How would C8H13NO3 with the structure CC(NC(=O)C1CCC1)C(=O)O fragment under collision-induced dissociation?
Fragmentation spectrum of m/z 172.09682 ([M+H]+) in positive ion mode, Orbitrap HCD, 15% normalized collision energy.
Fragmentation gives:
strong (>30%): 55.05410 90.05479
medium (5-30%): 44.04942 83.04896 126.09119 172.09685
weak (<5%): 154.08614
